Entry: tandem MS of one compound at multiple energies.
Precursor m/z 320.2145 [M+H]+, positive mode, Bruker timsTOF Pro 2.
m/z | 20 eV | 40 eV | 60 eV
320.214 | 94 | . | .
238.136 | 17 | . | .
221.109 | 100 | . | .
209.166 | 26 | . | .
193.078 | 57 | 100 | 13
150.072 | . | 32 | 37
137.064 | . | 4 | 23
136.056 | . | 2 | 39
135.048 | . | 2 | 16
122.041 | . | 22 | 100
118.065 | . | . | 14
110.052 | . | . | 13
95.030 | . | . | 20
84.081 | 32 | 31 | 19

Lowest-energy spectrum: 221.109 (C12H14FN2O+) on top. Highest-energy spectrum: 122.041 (C7H5FN+) on top.
Best-fit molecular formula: C18H26FN3O
Candidate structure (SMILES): CCC1(CNC(=O)N2CCC(Nc3ccccc3F)CC2)CC1
